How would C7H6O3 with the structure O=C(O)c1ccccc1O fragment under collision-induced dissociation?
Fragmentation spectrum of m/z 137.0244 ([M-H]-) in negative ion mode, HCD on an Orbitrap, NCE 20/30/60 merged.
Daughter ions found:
mz,intensity
65.039,13
93.034,100
137.024,35
